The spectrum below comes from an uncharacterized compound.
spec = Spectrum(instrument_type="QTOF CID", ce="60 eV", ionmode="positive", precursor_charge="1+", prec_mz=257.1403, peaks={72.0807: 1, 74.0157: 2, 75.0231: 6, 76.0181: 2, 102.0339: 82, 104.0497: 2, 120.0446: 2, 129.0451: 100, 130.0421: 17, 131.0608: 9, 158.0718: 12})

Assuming [M+H]+, subtracting the adduct gives 257.1403 - 1.0073 = 256.1330 Da for the neutral.
Candidates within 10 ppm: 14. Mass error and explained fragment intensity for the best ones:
C11H17FN4O2 -2.1 ppm, 7%
C14H16N4O +2.4 ppm, 100%
C12H21N2O2P -4.1 ppm, 14%
C13H21ClN2O -4.8 ppm, 8%
C7H13FN10 +8.4 ppm, 92%
Going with C14H16N4O here - most fragments fit it, +2.4 ppm off, RDBE 9.
Main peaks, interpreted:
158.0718 C9H8N3+, loss of C5H9NO
131.0608 C8H7N2+, loss of C6H10N2O
129.0451 C8H5N2+, loss of C6H12N2O
Best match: 1-(pyrrolidin-1-yl)-2-[(quinoxalin-2-yl)amino]ethan-1-one (C14H16N4O), SMILES O=C(CNc1cnc2ccccc2n1)N1CCCC1
